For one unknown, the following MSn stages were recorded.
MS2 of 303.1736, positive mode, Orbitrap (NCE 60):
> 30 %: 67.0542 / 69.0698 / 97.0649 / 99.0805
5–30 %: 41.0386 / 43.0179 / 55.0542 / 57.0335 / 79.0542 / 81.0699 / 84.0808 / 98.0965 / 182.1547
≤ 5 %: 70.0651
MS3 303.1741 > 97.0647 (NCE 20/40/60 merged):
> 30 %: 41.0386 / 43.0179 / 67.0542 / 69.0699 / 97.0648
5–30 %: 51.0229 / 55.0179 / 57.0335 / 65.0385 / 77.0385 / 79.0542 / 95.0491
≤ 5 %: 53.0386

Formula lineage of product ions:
C14H27N2O3S+ -(C8H18N2O2S)-> C6H9O+
1. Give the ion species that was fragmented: [M+H]+
2. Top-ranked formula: C14H26N2O3S
3. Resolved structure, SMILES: O=S(=O)(NC1CCN(CC2CCOCC2)CC1)C1CC1
4. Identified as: N-{1-[(oxan-4-yl)methyl]piperidin-4-yl}cyclopropanesulfonamide
